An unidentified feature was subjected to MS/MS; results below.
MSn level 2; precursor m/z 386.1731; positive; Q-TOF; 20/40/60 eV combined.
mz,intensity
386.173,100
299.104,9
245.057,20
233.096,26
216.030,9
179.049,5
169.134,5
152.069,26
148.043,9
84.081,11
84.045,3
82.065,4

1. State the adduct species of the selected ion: [M+H]+
2. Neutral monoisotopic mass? 385.1647
3. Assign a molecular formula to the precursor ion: C15H27F3N3O3S+
4. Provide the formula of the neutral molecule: C15H26F3N3O3S
5. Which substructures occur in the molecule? tertiary amine; sulfonamide; piperidine; morpholine; trifluoromethyl
6. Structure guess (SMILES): O=S(=O)(N1CCC(N2CCOCC2)CC1)N1CCC(C(F)(F)F)CC1
